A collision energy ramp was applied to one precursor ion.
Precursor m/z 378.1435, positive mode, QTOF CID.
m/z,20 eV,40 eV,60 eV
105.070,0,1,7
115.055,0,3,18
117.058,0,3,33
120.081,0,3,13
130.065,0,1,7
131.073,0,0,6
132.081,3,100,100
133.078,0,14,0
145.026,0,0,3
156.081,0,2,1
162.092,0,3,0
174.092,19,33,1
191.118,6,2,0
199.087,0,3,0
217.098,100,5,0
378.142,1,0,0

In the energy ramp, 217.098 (C12H13N2O2+) starts as the base peak and 132.081 (C9H10N+) ends as it.
Adduct	[M+H]+
Fragments	217.098 C12H13N2O2+; 174.092 C11H12NO+; 132.081 C9H10N+; 120.081 C8H10N+; 117.058 C8H7N+; 115.055 C9H7+
Formula	C19H18F3N3O2
Smiles	CC(=O)Nc1cccc2c1CCN(C(=O)Nc1ccc(C(F)(F)F)cc1)C2
